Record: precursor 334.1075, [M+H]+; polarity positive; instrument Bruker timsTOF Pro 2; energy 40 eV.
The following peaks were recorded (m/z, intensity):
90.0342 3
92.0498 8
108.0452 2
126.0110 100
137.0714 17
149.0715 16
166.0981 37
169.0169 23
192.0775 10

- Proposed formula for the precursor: C15H17ClN5O2+
- Annotation, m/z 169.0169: C7H6ClN2O+
- Mass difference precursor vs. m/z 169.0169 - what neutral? C8H11N3O
- Provide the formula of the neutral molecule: C15H16ClN5O2
- Index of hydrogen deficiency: 10
- Report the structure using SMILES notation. c1cc(CNC(=O)N2CCc3c(ncn(C)c3=O)C2)ncc1Cl
